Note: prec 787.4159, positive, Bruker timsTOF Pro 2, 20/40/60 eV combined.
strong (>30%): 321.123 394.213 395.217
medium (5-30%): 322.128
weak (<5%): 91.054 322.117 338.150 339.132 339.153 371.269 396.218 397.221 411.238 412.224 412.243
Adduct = [2M+H]+
Formula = C23H27N3O3
Smiles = C1(C)(C)C(=O)Nc2cc(C(=O)NCc3cccc(C(=O)NC(C)CC)c3)ccc21
